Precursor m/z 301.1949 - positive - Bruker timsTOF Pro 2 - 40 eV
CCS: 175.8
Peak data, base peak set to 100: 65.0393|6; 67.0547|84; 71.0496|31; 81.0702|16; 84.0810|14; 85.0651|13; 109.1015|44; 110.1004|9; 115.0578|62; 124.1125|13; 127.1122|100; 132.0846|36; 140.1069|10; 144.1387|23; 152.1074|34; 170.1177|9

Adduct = [M+H]+
Formula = C15H28N2O2S
Smiles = CSC1CCC(NC(=O)NCCCC2CCCCO2)C1
